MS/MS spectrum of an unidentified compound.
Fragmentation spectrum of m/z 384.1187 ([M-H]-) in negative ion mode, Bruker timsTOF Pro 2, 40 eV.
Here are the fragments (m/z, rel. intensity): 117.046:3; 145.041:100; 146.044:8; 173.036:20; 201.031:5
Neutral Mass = 385.1249
Precursor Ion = C17H17F3N3O4-
Formula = C17H18F3N3O4
Smiles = CC1CN(C(=O)Cn2c(=O)c(=O)[nH]c3ccccc32)CC(CC(F)(F)F)O1
Name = 1-{2-[2-methyl-6-(2,2,2-trifluoroethyl)morpholin-4-yl]-2-oxoethyl}-1,2,3,4-tetrahydroquinoxaline-2,3-dione
